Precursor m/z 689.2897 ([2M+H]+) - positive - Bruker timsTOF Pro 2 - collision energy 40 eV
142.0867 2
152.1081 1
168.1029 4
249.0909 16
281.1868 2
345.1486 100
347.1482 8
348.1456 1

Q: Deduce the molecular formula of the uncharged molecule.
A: C15H24N2O5S
Q: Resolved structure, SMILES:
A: O=C(O)C1CCCN(S(=O)(=O)C2CN(C(=O)C3CCCC3)C2)C1
